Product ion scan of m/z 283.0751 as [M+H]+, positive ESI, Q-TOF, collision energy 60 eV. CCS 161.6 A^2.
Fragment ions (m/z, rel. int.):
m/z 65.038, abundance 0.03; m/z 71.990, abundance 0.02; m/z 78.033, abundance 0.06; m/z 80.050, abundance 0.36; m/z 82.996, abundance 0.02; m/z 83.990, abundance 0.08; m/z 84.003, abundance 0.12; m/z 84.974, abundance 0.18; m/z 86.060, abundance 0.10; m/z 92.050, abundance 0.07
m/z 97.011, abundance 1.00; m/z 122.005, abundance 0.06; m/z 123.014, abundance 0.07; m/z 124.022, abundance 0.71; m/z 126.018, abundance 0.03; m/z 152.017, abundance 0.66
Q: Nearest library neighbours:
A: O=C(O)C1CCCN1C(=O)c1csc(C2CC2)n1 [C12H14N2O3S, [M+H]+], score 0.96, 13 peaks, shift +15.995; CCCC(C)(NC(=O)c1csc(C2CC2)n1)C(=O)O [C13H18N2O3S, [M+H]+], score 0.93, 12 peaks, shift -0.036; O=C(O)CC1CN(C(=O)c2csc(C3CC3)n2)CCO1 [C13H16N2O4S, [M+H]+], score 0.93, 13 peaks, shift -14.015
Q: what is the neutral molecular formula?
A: C12H14N2O4S
Q: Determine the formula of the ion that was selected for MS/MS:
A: C12H15N2O4S+
Q: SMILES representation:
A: O=C(O)C1COCCN1C(=O)c1csc(C2CC2)n1
